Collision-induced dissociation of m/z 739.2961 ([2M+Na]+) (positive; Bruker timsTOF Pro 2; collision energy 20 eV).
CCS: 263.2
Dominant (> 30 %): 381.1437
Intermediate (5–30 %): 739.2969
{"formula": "C19H22N2O5"}
